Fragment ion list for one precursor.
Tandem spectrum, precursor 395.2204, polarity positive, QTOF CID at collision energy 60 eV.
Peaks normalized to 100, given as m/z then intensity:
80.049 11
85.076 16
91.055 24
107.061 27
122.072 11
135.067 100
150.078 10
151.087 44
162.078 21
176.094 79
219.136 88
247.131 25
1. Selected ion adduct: [M+H]+
2. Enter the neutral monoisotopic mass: 394.2117
3. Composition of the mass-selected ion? C21H27N6O2+
4. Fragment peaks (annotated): 247.131 C11H15N6O+; 219.136 C10H15N6+; 176.094 C8H10N5+; 162.078 C7H8N5+; 151.087 C8H11N2O+; 135.067 C6H7N4+; 107.061 C6H7N2+; 91.055 C7H7+
5. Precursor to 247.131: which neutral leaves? C10H12O
6. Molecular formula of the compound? C21H26N6O2
7. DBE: 12
8. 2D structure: Cc1nnc2ccc(N3CCN(C(=O)C(C)(O)CCc4ccccc4)CC3)nn12
9. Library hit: 2-hydroxy-2-methyl-1-(4-{3-methyl-[1,2,4]triazolo[4,3-b]pyridazin-6-yl}piperazin-1-yl)-4-phenylbutan-1-one
